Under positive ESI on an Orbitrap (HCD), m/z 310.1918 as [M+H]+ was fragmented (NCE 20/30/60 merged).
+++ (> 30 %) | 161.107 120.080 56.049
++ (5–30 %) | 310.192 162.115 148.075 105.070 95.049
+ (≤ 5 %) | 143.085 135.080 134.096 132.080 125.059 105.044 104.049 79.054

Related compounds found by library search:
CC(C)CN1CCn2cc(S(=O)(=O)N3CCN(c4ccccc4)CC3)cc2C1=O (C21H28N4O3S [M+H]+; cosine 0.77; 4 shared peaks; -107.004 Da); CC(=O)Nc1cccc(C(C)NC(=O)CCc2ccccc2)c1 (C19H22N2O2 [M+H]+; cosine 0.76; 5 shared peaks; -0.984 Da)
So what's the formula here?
C19H23N3O
Major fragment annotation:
162.115 C10H14N2+; 161.107 C10H13N2+; 148.075 C9H10NO+; 132.080 C9H10N+; 120.080 C8H10N+; 105.070 C8H9+; 95.049 C6H7O+; 56.049 C3H6N+
Detected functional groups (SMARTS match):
methoxy; aniline nitrogen; benzene ring; piperazine
Putative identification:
N-(1-(4-METHOXYPHENYL)ETHYLIDENE)-4-PHENYL-1-PIPERAZINAMINE
Resolved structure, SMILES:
COc1ccc(C(C)=NN2CCN(c3ccccc3)CC2)cc1
